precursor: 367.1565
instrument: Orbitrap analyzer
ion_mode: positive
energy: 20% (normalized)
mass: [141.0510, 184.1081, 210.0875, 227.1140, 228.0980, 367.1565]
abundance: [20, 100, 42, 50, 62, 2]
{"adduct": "[M+H]+", "neutral_mass": "366.1503", "formula": "C17H20F2N4O3", "precursor_ion": "C17H21F2N4O3+", "fragments": "227.1140 C9H15N4O3+, 210.0875 C9H12N3O3+, 184.1081 C8H14N3O2+, 141.0510 C8H7F2+", "smiles": "CC(NC(=O)N1CCC2(CC1)NC(=O)N(C)C2=O)c1cccc(F)c1F"}
